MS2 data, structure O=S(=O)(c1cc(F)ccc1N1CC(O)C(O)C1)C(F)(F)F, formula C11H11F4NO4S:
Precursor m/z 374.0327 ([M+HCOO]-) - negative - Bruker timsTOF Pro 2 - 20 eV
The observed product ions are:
TALL (over 30%): 328.0272,284.0013,258.0242. MEDIUM (5 to 30%): 374.0336,229.9939,201.9977,194.0627,132.9575. SHORT (up to 5%): 68.9955.
CCS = 166.6
